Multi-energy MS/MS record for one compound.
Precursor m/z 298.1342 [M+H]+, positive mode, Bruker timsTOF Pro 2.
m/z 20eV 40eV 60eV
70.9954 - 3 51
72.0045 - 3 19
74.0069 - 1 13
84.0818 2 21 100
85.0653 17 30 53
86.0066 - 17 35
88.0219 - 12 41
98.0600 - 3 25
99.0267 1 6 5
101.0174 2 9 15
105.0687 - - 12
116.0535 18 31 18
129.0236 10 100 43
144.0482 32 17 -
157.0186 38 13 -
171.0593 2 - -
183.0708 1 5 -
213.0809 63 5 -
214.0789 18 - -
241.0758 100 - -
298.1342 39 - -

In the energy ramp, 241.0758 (C9H13N4O2S+) starts as the base peak and 84.0818 (C5H10N+) ends as it.
MS2 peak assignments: 241.0758 C9H13N4O2S+, 213.0809 C8H13N4OS+, 157.0186 C4H5N4OS+, 144.0482 C6H10NOS+, 129.0236 C3H5N4S+, 116.0535 C5H10NS+, 98.0600 C5H8NO+, 88.0219 C3H6NS+. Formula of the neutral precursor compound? C12H19N5O2S. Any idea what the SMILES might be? CC(Sc1nnnn1C1CCOCC1)C(=O)NC1CC1. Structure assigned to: N-cyclopropyl-2-{[1-(oxan-4-yl)-1H-1,2,3,4-tetrazol-5-yl]sulfanyl}propanamide.
